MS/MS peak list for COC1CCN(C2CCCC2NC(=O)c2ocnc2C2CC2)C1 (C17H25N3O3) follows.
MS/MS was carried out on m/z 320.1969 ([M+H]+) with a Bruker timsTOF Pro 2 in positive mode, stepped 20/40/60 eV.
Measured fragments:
mz = [67.055, 80.050, 81.034, 108.045, 136.040, 153.066, 219.113, 320.197]
ab = [7, 14, 9, 40, 40, 36, 80, 100]
assignment = ["C5H7+", "C5H6N+", "C5H5O+", "C6H6NO+", "C7H6NO2+", "C7H9N2O2+", "C12H15N2O2+", "C17H26N3O3+"]
CCS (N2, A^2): 178.5
